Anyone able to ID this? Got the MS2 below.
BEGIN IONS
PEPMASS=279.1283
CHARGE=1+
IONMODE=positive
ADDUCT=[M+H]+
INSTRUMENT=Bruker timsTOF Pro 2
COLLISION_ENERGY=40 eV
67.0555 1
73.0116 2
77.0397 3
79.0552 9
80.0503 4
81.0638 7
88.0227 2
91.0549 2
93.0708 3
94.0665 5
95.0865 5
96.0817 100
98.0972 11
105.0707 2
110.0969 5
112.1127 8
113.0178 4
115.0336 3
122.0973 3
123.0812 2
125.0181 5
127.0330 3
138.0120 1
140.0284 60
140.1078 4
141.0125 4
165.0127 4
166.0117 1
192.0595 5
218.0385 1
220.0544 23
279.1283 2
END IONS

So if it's [M+H]+, the molecule itself is 279.1283 - 1.0073 = 278.1210 Da.
Considering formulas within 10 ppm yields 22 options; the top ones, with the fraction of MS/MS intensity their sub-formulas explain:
C13H18N4OS +3.2 ppm, 97%
C12H20ClFN2O2 +4.6 ppm, 91%
C11H20FN2O3P +5.3 ppm, 91%
C10H16F2N4O3 +7.1 ppm, 91%
Top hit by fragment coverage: C13H18N4OS [+3.2 ppm, RDBE 7]
The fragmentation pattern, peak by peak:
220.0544 C10H10N3OS+, loss of C3H9N
140.0284 C5H6N3S+, loss of C8H13NO
98.0972 C6H12N+, loss of C7H7N3OS
96.0817 C6H10N+, loss of C7H9N3OS
79.0552 C6H7+, loss of C7H12N4OS
Suggested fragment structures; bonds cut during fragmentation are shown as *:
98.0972 *C1CCCNCC1
96.0817 *C1CCCNCC1
This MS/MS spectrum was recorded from Cc1cnc(-c2noc(CC3CCCNCC3)n2)s1, which has the formula C13H18N4OS.
